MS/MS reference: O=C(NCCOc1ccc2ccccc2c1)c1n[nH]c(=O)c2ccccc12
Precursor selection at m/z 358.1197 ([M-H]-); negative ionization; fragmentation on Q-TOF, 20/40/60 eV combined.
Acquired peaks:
m/z	Relative %	Annotation
358.1207	16	C21H16N3O3-
214.0621	100	C11H8N3O2-
184.0517	8	C10H6N3O-
170.0360	3	C9H4N3O-
145.0410	81	C8H5N2O-
143.0505	89	C10H7O-
115.0554	6	C9H7-
CCS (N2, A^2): 192.6
